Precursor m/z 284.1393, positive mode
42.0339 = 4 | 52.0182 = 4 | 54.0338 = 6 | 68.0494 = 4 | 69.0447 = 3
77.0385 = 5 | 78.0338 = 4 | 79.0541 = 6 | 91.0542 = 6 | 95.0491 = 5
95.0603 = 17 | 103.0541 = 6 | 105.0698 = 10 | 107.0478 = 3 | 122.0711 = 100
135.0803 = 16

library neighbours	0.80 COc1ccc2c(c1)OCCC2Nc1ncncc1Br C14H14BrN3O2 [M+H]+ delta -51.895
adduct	[M+H-H2O]+
neutral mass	301.1426
candidate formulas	C16H19N3O3 (-0.2 ppm), C14H21F2N3S (+0.5 ppm), C11H20ClN7O (+2.7 ppm), C11H19F4N3O2 (+4.1 ppm); 15 CHNOPSFCl formulas within 5 ppm
formula	C16H19N3O3
smiles	CCc1onc(C)c1NC(=O)N1CCc2ccc(O)cc2C1
instrument	Orbitrap ID-X, MSn scans merged into one pseudo-MS2
collision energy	merged NCE 20/30/40/60
